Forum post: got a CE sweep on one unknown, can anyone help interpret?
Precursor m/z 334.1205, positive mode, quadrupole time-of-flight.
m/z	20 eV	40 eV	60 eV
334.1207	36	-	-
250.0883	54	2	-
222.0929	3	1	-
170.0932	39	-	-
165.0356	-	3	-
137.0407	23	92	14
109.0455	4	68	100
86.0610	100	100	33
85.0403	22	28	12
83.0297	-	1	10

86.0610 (C4H8NO+) dominates at low energy and 109.0455 (C7H6F+) at high energy.
Q: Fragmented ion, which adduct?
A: [M+H]+
Q: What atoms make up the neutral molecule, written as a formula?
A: C16H16FN3O4
Q: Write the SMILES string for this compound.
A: Cc1nnc(C2COCCN2C(=O)C2Cc3cc(F)ccc3O2)o1
